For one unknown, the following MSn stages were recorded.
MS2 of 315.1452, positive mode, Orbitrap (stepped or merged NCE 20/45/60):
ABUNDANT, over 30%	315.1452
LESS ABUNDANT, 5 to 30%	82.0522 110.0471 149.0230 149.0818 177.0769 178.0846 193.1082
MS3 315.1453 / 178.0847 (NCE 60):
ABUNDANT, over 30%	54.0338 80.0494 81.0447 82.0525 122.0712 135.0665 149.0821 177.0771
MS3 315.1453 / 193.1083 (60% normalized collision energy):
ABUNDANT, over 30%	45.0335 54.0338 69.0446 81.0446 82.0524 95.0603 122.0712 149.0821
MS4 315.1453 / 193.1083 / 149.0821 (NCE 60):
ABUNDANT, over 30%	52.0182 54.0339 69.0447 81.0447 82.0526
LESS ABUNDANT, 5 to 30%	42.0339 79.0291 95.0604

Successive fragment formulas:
C16H19N4O3+, minus C8H9O2 gives C8H10N4O+
C16H19N4O3+, minus C7H6O2 gives C9H13N4O+, minus C2H4O gives C7H9N4+
Ionization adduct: [M+H]+. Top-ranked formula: C16H18N4O3. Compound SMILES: O=C(COc1ccccc1)Nc1cnc(N2CCOCC2)nc1. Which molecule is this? N-[2-(MORPHOLIN-4-YL)PYRIMIDIN-5-YL]-2-PHENOXYACETAMIDE.
